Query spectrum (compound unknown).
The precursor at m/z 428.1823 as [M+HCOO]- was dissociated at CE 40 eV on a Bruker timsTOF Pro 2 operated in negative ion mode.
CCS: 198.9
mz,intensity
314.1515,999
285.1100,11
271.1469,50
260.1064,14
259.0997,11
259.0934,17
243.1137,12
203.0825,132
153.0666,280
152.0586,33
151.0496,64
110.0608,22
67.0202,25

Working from [M+HCOO]-: M = 428.1823 - 44.9982 = 383.1841 Da.
69 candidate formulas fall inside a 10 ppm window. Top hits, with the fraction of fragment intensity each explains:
C21H25N3O4 -1.1 ppm, 100%
C14H25N9O2S -2.9 ppm, 100%
C22H21N7 -4.6 ppm, 100%
Candidates C21H25N3O4 and C22H21N7 share identical fragment coverage; final call C21H25N3O4 (-1.1 ppm, RDBE 11).
The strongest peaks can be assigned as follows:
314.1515 C17H20N3O3-, loss of C5H6O3
271.1469 C16H19N2O2-, loss of C6H7NO4
203.0825 C11H11N2O2-, loss of C11H15NO4
153.0666 C7H9N2O2-, loss of C15H17NO4
151.0496 C7H7N2O2-, loss of C15H19NO4
ID: CCNC(=O)c1cccc(CNC(=O)C2CCCCN2C(=O)c2ccco2)c1  FORMULA: C21H25N3O4
